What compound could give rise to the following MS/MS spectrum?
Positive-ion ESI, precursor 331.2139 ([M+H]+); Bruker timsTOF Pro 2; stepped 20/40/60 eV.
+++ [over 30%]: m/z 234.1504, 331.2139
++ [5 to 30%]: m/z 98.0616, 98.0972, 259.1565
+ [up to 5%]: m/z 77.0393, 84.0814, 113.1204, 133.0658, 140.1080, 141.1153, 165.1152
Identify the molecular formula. C18H26N4O2. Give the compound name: 4-[(1-ethyl-1H-1,2,4-triazol-5-yl)methyl]-2,2-dimethyl-6-(phenoxymethyl)morpholine. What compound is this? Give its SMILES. CCn1ncnc1CN1CC(COc2ccccc2)OC(C)(C)C1.
